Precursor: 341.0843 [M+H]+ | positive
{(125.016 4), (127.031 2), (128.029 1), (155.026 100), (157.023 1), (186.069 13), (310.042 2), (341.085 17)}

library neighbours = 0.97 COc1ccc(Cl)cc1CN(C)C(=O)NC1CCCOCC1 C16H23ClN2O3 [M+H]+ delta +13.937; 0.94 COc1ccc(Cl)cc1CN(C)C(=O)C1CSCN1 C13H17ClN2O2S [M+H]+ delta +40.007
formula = C14H17ClN4O2S
precursor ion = C14H18ClN4O2S+
diagnostic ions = 125.016 = chlorobenzyl
smiles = c1(SCC(=O)N(C)Cc2cc(Cl)ccc2OC)nc(C)n[nH]1
instrument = Bruker timsTOF Pro 2
collision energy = 20 eV
ccs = 179.0
